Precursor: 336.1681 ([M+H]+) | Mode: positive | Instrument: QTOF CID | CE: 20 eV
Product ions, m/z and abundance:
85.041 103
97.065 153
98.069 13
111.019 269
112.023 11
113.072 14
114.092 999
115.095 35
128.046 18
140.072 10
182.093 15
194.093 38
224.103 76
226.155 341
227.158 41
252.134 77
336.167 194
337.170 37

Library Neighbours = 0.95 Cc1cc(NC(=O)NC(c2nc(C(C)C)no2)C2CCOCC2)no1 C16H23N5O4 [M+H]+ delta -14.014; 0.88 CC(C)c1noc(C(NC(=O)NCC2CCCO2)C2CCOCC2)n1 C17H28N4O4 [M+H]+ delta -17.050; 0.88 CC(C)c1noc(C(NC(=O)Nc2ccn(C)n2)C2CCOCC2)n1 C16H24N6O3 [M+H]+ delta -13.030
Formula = C15H21N5O4
Smiles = CC(C)c1noc(C(NC(=O)Nc2ccon2)C2CCOCC2)n1
Name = 1-[(oxan-4-yl)[3-(propan-2-yl)-1,2,4-oxadiazol-5-yl]methyl]-3-(1,2-oxazol-3-yl)urea
